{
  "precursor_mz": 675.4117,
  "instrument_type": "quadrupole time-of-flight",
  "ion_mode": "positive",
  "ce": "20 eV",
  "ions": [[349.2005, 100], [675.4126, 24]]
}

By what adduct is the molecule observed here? [2M+Na]+
Neutral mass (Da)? 326.2107
Elemental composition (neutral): C19H26N4O
Formula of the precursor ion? C38H52N8NaO2+
